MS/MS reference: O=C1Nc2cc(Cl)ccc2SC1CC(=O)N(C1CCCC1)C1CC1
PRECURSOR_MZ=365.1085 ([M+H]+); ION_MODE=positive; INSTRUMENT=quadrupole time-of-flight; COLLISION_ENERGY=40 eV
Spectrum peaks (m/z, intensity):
(126.1283,6%) <C8H16N+>
(169.9832,19%) <C7H5ClNS+>
(183.9991,4%) <C8H7ClNS+>
(197.9781,100%) <C8H5ClNOS+>
(211.9940,6%) <C9H7ClNOS+>
(221.9784,14%) <C10H5ClNOS+>
(239.9891,8%) <C10H7ClNO2S+>
Collision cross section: 186.3
